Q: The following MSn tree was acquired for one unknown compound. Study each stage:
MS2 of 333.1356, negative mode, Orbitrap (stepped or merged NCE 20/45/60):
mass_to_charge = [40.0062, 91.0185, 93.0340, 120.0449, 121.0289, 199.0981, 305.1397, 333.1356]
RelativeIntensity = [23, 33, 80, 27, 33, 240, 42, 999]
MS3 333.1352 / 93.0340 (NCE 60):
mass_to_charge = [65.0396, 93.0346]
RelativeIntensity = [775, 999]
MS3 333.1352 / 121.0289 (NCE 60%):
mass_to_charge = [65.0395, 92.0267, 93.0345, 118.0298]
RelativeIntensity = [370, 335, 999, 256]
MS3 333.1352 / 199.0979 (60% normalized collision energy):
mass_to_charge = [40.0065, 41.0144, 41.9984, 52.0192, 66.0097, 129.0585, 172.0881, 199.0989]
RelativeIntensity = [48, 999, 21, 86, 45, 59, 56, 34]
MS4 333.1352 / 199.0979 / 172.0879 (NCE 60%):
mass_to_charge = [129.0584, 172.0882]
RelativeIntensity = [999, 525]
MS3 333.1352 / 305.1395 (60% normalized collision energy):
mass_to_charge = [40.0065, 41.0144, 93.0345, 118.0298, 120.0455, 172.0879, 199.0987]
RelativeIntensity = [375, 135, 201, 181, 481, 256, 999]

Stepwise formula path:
C19H17N4O2-, minus C13H12N4O gives C6H5O-
C19H17N4O2-, minus C12H12N4 gives C7H5O2-
C19H17N4O2-, minus C8H6O2 gives C11H11N4-, minus CHN gives C10H10N3-
C19H17N4O2-, minus CO gives C18H17N4O-
{"adduct": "[M-H]-", "formula": "C19H18N4O2", "smiles": "Cc1ccc(-c2nnc(C)c(NCc3ccc4c(c3)OCO4)n2)cc1", "name": "N-[(2H-1,3-BENZODIOXOL-5-YL)METHYL]-6-METHYL-3-(4-METHYLPHENYL)-1,2,4-TRIAZIN-5-AMINE"}
